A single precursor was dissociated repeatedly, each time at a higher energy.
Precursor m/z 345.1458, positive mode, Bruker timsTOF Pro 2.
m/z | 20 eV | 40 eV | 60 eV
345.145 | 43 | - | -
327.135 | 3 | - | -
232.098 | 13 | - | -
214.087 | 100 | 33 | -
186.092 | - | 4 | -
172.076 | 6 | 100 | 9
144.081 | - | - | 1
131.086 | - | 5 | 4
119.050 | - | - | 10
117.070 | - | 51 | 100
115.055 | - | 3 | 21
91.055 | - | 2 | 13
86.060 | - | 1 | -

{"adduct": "[M+H]+", "fragments": "214.087 C13H12NO2+; 172.076 C11H10NO+; 91.055 C7H7+", "formula": "C18H20N2O5", "smiles": "Cc1ccc(-c2cnc(CCC(=O)N3CCOCC3C(=O)O)o2)cc1", "name": "4-{3-[5-(4-methylphenyl)-1,3-oxazol-2-yl]propanoyl}morpholine-3-carboxylic acid"}
